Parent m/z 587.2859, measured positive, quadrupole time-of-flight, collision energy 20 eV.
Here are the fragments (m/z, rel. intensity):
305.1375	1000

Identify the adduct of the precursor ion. [2M+Na]+. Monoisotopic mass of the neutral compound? 282.1481. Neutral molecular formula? C16H18N4O. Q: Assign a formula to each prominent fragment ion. 305.1375 C16H18N4NaO+.
